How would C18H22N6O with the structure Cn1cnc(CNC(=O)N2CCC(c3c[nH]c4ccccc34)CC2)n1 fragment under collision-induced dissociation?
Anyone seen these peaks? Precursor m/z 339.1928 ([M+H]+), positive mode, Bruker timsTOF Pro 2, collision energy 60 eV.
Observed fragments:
major, above 30% of base peak: 154.0657 [C11H8N+] 143.0735 [C10H9N+] 130.0659 [C9H8N+] 96.0561 [C4H6N3+]
moderate, 5-30%: 199.0875 [C12H11N2O+] 182.0973 [C13H12N+] 168.0811 [C12H10N+] 167.0736 [C12H9N+] 156.0815 [C11H10N+] 142.0653 [C10H8N+] 129.0703 [C10H9+] 127.0549 [C10H7+] 117.0580 [C8H7N+] 115.0548 [C9H7+] 69.0455 [C3H5N2+]
minor, below 5%: 170.0967 [C12H12N+] 169.0887 [C12H11N+] 128.0630 [C10H8+] 117.0702 116.0620
CCS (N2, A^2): 188.4
